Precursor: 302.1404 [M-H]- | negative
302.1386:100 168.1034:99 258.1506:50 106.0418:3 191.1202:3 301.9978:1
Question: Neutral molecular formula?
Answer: C17H21NO4
Question: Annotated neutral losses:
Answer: CO2 (carbon dioxide) to 258.1506
Question: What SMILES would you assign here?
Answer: CN(Cc1ccc(C(=O)O)cc1)C(=O)C1OCC2CCCC21
Question: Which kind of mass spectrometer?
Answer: Bruker timsTOF Pro 2
Question: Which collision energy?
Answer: 20/40/60 eV combined
Question: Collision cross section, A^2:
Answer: 273.0
